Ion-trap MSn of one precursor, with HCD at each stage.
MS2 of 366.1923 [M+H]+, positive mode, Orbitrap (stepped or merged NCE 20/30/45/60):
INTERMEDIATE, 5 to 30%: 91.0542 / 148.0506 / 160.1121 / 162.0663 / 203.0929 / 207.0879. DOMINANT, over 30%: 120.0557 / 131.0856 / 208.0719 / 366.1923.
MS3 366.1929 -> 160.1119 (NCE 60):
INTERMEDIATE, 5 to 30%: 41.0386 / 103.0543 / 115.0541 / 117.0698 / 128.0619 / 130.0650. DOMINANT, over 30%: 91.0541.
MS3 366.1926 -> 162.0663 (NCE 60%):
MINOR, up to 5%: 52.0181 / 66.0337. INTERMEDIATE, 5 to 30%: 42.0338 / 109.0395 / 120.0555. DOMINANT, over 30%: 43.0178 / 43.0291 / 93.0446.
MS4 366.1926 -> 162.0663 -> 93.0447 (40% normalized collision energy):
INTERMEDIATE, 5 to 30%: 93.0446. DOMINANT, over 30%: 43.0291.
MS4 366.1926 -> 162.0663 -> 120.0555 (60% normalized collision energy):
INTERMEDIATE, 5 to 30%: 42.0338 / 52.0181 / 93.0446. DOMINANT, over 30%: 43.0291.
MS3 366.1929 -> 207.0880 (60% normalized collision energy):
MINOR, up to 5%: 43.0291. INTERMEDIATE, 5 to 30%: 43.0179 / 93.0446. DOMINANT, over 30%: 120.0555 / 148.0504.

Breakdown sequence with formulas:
C20H24N5O2+ -(C9H10N4O2)-> C11H14N+
C20H24N5O2+ -(C12H16N2O)-> C8H8N3O+ -(C3H3NO)-> C5H5N2+
C20H24N5O2+ -(C12H16N2O)-> C8H8N3O+ -(C2H2O)-> C6H6N3+
C20H24N5O2+ -(C11H13N)-> C9H11N4O2+
1. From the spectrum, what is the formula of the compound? C20H23N5O2
2. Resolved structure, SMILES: c1(C(=O)N2CC(CN)C(c3ccccc3)C2)nc(-c2cnn(C)c2)oc1C
